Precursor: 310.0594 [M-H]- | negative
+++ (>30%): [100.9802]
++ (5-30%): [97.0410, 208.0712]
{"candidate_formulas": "C7H6F5N9 (+0.1 ppm), C13H14ClN3O4 (-2.0 ppm), C14H15ClFN3S (+2.4 ppm), C11H19ClNO5P (-7.3 ppm), C12H19Cl2NO4 (-7.8 ppm); 60 CHNOPSFCl formulas within 10 ppm", "formula": "C13H14ClN3O4", "smiles": "Cn1cc(OC2COCC2NC(=O)c2ccoc2Cl)cn1", "instrument": "Bruker timsTOF Pro 2", "collision_energy": "40 eV", "ccs": "164.8"}
